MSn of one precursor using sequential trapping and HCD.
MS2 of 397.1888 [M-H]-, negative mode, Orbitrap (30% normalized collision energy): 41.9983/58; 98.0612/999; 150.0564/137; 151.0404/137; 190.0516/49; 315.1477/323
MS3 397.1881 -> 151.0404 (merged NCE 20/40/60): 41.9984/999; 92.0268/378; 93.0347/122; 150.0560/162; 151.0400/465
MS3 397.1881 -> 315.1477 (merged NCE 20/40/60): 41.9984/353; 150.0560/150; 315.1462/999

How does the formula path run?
C21H25N4O4- -(C5H6O)-> C16H19N4O3-
Question: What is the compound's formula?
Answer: C21H26N4O4
Question: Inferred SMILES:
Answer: COc1cccc(C(=O)NCC(=O)N2CCCCC2c2nnc(C3CCC3)o2)c1
